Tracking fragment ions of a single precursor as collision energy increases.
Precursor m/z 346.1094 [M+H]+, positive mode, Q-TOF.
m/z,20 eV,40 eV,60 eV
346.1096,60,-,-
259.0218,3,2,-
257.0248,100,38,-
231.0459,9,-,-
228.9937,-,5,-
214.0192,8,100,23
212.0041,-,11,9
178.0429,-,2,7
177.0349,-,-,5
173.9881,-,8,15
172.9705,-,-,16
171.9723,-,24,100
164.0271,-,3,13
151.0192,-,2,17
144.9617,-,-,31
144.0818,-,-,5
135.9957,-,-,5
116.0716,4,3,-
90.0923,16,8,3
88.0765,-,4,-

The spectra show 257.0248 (C11H11Cl2N2O+) as the strongest signal at low energy, with 171.9723 (C7H4Cl2N+) taking its place at high energy.
FRAGMENTS: 257.0248 C11H11Cl2N2O+; 214.0192 C10H10Cl2N+; 212.0041 C10H8Cl2N+; 173.9881 C7H6Cl2N+; 171.9723 C7H4Cl2N+; 164.0271 C9H7ClN+; 144.9617 C6H3Cl2+; 90.0923 C4H12NO+
FORMULA: C15H21Cl2N3O2
NAME: 1-[1-(2,4-dichlorophenyl)pyrrolidin-3-yl]-3-[(2S)-1-hydroxypropan-2-yl]-3-methylurea
SMILES: CC(CO)N(C)C(=O)NC1CCN(c2ccc(Cl)cc2Cl)C1
